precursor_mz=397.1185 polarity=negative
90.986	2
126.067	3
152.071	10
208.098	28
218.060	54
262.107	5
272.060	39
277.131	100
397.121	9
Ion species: [M-H]-. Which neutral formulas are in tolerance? C16H22N4O6S (-0.6 ppm), C27H17F3 (-6.2 ppm), C19H24FO6P (-9.2 ppm), C11H20F2N8O4S (-9.7 ppm); 169 CHNOPSFCl formulas within 10 ppm. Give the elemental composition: C16H22N4O6S. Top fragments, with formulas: 272.060 C11H14NO5S-; 218.060 C7H12N3O3S-; 208.098 C11H14NO3-. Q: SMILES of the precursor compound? CCCn1c(O)nnc1S(=O)(=O)C(C)C(=O)Nc1ccc(OC)c(OC)c1. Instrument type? Bruker timsTOF Pro 2. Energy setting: 20 eV. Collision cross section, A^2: 186.6.
